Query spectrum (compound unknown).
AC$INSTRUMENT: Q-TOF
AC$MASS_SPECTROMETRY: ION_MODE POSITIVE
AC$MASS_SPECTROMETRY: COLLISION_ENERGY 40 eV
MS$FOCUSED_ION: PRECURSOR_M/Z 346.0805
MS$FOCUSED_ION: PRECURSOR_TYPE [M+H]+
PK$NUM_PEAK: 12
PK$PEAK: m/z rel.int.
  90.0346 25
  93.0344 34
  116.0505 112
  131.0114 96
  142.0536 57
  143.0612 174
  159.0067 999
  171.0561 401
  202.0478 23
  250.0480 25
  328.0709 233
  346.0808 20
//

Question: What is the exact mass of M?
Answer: 345.0725
Question: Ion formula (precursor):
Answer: C17H11F3N3O2+
Question: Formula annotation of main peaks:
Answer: 328.0709 C17H9F3N3O+, 159.0067 C7H2F3O+, 131.0114 C6H2F3+
Question: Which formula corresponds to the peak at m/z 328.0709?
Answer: C17H9F3N3O+
Question: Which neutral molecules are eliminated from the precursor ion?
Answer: H2O (water) to 328.0709
Question: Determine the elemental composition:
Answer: C17H10F3N3O2
Question: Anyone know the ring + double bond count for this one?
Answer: 13
Question: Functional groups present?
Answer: amide, benzene ring, aryl fluoride
Question: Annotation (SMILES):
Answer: O=C(Nc1cccc(Oc2cccnn2)c1)c1cc(F)c(F)c(F)c1
